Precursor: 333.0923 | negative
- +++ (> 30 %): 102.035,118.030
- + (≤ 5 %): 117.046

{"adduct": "[M-H]-", "neutral_mass": "334.0987", "formula": "C16H18N2O4S", "fragments": "118.030 C7H4NO-; 102.035 C7H4N-", "groups": "methoxy; nitrile; sulfonamide; benzene ring; furan", "smiles": "CCc1ccc(C(COC)NS(=O)(=O)c2ccc(C#N)cc2)o1", "instrument": "Bruker timsTOF Pro 2", "collision_energy": "60 eV", "ccs": "175.6"}
